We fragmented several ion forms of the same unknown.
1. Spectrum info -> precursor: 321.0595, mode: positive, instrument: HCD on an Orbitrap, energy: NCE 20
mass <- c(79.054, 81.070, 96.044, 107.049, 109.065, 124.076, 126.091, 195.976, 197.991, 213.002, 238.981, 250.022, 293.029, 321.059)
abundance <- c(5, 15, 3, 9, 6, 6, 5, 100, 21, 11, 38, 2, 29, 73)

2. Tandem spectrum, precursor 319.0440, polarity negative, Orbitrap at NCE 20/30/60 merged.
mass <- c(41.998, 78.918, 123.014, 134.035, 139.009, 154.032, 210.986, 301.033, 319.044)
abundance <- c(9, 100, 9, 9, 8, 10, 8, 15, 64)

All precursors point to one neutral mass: 320.0522 from 321.0595 as [M+H]+, 320.0513 from 319.0440 as [M-H]-.
{"formula": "C15H17BrN2O", "fragments": "from the [M-H]- precursor, 301.033 C15H14BrN2-; 210.986 C8H8BrN2-; 78.918 Br-; 41.998 CNO-", "smiles": "c1cc(C(C)=NNC(=O)C2CC23CCC3)ccc1Br"}
